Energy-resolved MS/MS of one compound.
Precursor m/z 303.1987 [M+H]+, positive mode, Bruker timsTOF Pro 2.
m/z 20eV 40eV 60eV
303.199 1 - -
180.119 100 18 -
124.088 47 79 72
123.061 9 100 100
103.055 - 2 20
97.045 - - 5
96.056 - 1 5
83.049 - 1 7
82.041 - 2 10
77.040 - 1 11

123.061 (C8H8F+) becomes the base peak at high energy, while 180.119 (C11H15FN+) holds that role at low energy.
MS2 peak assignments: 180.119 C11H15FN+; 124.088 C6H10N3+; 123.061 C8H8F+; 103.055 C8H7+; 77.040 C6H5+. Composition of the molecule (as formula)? C17H23FN4. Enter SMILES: Cc1ccc(F)c(CNC(C)(C)c2nnc3n2CCCC3)c1.
